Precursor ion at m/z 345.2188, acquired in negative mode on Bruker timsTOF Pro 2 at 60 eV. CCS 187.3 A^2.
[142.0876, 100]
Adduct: [M-H]-
Neutral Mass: 346.2256
Candidate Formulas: C20H30N2O3 (+1.3 ppm), C10H28F2N8O3 (+2.4 ppm), C18H27FN6 (-5.9 ppm), C20H30F4 (-6.6 ppm), C18H29F3N2O (+8.3 ppm); 19 CHNOPSFCl formulas within 10 ppm
Formula: C20H30N2O3
Smiles: CC(C)C(CNC(=O)N1CCC(C(=O)O)C(C)C1)Cc1ccccc1
